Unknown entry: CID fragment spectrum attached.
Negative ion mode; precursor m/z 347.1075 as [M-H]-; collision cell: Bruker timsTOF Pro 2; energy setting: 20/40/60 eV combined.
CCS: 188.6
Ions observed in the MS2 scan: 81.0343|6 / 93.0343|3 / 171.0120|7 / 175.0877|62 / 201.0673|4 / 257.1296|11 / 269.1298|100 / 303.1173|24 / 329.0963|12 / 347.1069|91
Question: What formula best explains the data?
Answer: C17H20N2O4S
Question: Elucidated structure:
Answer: O=C(CC1(C(=O)O)CCSC1)Nc1cccc(N2CCCC2=O)c1
Question: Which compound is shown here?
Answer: 3-({[3-(2-oxopyrrolidin-1-yl)phenyl]carbamoyl}methyl)thiolane-3-carboxylic acid
